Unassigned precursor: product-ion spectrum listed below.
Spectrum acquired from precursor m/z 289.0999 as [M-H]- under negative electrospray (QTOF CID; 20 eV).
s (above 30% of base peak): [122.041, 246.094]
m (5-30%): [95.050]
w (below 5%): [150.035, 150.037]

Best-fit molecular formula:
C15H15FN2O3
Predicted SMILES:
Cc1cc(C)c(C(=O)NC(C(N)=O)c2ccc(F)cc2)o1
